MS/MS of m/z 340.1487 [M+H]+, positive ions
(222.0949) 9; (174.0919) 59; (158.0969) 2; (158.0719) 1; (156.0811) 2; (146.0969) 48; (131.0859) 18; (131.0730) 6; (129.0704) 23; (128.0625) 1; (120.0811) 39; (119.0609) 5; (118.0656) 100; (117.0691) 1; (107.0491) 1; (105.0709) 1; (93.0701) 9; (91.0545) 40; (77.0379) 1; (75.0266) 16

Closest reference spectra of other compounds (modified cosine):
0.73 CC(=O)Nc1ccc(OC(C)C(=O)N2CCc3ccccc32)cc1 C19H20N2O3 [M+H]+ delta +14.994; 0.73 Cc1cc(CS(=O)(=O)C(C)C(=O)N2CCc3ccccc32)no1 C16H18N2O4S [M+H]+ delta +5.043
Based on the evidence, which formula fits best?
C19H21N3OS
Assign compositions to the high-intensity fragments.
174.0919 C11H12NO+, 146.0969 C10H12N+, 118.0656 C8H8N+
RDBE:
11
Resolved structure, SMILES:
CSC(C)C(=O)NCc1ccc(Cn2cnc3ccccc32)cc1
Which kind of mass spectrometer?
Bruker timsTOF Pro 2
Collision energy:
40 eV
CCS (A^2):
184.1
